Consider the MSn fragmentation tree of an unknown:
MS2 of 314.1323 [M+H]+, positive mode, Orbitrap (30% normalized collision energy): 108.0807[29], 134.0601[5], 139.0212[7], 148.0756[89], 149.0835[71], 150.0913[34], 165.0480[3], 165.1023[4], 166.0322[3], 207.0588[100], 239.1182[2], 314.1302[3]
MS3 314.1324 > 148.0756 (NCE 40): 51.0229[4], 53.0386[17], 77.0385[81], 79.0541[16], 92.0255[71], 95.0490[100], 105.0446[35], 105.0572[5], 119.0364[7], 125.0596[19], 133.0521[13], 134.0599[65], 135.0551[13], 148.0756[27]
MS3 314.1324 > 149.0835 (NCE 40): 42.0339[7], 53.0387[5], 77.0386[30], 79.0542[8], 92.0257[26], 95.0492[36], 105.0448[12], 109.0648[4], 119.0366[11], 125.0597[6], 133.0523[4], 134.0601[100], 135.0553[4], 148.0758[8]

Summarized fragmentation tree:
C17H20N3OS+ -(C8H10N2S)-> C9H10NO+
C17H20N3OS+ -(C8H9N2S)-> C9H11NO+
Candidate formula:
C17H19N3OS
Predicted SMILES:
N(C(=S)NN=C(C)c1ccc(OC)cc1)c1cccc(C)c1
